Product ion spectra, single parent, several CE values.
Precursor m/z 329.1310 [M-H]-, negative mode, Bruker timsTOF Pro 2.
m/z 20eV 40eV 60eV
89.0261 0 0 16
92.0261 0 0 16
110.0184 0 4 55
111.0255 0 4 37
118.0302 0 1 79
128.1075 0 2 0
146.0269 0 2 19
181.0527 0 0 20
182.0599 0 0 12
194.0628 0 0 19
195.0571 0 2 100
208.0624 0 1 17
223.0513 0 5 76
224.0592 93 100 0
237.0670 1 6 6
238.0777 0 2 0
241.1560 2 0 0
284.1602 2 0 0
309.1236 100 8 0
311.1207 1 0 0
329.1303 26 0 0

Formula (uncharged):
C18H19FN2O3
Canonical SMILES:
O=C(c1c(O)cccc1F)N(Cc1ccncc1)CC1CCCO1
